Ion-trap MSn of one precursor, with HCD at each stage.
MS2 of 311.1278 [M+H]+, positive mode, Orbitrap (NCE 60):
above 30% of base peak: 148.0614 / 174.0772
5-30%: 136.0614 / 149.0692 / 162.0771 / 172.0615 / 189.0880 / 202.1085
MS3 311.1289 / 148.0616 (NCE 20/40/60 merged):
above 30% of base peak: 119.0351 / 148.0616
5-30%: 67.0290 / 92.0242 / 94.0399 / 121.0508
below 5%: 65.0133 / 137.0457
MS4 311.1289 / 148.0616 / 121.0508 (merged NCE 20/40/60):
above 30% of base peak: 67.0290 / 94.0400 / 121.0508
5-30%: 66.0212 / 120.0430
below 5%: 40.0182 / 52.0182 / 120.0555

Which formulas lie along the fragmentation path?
C12H19N6O2S+, minus C6H13NO2S gives C6H6N5+, minus CHN gives C5H5N4+
{"formula": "C12H18N6O2S", "smiles": "CCS(=O)(=O)NC1CCN(c2ncnc3nc[nH]c23)CC1"}
